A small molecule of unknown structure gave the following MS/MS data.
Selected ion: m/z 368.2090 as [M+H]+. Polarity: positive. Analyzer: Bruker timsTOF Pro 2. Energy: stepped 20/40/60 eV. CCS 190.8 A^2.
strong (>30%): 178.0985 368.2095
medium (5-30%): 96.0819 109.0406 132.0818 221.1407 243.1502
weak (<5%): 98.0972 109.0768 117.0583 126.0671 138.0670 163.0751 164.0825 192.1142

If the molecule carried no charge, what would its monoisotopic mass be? 367.2008. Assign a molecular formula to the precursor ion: C20H26N5O2+. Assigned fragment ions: 243.1502 C15H19N2O+; 221.1407 C11H17N4O+; 178.0985 C9H12N3O+; 132.0818 C9H10N+; 96.0819 C6H10N+. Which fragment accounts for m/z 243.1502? C15H19N2O+. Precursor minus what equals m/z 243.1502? C5H7N3O. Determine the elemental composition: C20H25N5O2. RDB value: 11. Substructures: amide, methoxy, tertiary amine, aniline nitrogen, benzene ring, piperidine, pyrimidine. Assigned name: 1-(2,3-dihydro-1H-indol-1-yl)-2-{4-[(4-methoxypyrimidin-2-yl)amino]piperidin-1-yl}ethan-1-one. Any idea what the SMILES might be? COc1ccnc(NC2CCN(CC(=O)N3CCc4ccccc43)CC2)n1.
